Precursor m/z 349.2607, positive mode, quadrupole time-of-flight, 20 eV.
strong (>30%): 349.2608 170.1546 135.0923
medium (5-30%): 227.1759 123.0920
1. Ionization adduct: [M+H]+
2. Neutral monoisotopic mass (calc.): 348.2525
3. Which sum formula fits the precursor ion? C19H33N4O2+
4. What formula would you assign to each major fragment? 227.1759 C12H23N2O2+, 170.1546 C10H20NO+, 135.0923 C8H11N2+
5. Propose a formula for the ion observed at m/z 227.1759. C12H23N2O2+
6. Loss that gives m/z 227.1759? C7H10N2
7. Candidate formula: C19H32N4O2
8. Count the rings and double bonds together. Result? 6
9. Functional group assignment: amide, tertiary amine, pyridine, morpholine
10. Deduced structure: CC1CN(C(C(=O)NCc2cccnc2N(C)C)C(C)C)CC(C)O1
